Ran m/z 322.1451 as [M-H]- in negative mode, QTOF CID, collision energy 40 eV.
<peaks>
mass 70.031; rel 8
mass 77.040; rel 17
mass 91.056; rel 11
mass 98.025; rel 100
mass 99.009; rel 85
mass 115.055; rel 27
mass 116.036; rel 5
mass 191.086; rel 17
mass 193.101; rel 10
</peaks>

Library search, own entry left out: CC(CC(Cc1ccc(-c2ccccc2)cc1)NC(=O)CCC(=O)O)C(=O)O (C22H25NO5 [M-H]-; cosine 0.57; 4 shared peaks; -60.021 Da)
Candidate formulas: C20H21NO3 (+0.7 ppm), C12H22F5NO3 (+1.2 ppm), C13H21N7OS (-1.4 ppm), C13H27ClN3O2P (-1.7 ppm), C13H26NO6P (+8.1 ppm); 34 CHNOPSFCl formulas within 10 ppm
Predicted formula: C20H21NO3
Tentative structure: O=C(O)CCC(=O)N1CCc2ccccc2C1Cc1ccccc1
